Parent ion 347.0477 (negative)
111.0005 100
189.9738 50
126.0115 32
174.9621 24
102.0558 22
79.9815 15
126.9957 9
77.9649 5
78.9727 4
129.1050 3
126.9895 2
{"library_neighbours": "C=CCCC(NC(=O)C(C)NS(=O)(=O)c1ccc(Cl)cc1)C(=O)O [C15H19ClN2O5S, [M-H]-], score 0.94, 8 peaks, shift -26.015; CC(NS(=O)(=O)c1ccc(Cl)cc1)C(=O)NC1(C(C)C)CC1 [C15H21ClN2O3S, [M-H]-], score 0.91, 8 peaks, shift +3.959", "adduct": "[M-H]-", "formula": "C13H17ClN2O5S", "rdbe": "6", "smiles": "CCC(NC(=O)C(C)NS(=O)(=O)c1ccc(Cl)cc1)C(=O)O", "name": "2-[2-(4-chlorobenzenesulfonamido)propanamido]butanoic acid", "instrument": "Bruker timsTOF Pro 2", "collision_energy": "60 eV", "ccs": "174.4"}
